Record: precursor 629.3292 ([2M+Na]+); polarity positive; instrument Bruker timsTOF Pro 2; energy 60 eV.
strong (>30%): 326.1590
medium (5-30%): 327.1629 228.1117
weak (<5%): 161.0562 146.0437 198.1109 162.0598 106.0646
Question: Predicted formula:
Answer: C15H21N5O2
Question: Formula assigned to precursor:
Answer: C30H42N10NaO4+
Question: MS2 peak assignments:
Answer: 326.1590 C15H21N5NaO2+; 228.1117 C11H15N3NaO+
Question: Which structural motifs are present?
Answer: amide; pyrazole
Question: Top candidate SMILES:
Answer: Cc1cn(C)nc1C(=O)NC1CCCC1Oc1cnn(C)c1
